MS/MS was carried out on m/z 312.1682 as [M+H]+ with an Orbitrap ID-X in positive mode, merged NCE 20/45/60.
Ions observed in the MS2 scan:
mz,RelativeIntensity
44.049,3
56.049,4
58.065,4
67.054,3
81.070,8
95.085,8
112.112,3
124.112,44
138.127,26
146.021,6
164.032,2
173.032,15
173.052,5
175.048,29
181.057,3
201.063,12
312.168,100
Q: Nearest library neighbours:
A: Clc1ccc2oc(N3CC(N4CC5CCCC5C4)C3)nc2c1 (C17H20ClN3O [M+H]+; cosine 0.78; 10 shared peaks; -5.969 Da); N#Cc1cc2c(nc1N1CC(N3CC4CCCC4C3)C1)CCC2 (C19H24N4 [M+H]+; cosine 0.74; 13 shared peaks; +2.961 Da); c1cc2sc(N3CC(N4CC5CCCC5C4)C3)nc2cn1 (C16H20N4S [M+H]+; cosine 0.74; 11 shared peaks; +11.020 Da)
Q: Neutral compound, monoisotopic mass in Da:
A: 311.1609
Q: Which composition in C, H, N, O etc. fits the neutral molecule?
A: C16H20F3N3
Q: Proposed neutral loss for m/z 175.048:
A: C9H15N
Q: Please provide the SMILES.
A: FC(F)(F)c1cc(N2CC(N3CC4CCCC4C3)C2)ccn1
